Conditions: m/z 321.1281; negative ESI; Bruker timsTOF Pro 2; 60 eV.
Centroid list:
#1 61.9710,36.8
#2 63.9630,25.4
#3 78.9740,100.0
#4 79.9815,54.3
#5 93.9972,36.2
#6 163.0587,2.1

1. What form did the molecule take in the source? [M-H]-
2. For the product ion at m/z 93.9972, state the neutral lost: C15H17NO
3. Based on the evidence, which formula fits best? C16H22N2O3S
4. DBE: 7
5. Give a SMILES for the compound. Cc1ccccc1C1CC1C(=O)N1CCCC1CS(N)(=O)=O
6. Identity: {1-[2-(2-methylphenyl)cyclopropanecarbonyl]pyrrolidin-2-yl}methanesulfonamide
